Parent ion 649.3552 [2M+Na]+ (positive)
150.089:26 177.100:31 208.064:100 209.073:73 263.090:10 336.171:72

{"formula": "C15H27N3O2S", "precursor_ion": "C30H54N6NaO4S2+", "fragments": "209.073 C10H13N2OS+, 177.100 C8H14N2NaO+, 150.089 C7H13NNaO+", "smiles": "COCCn1c(SC(C)C(=O)NC(C)(C)C)nc(C)c1C", "instrument": "Bruker timsTOF Pro 2", "collision_energy": "60 eV", "ccs": "248.5"}
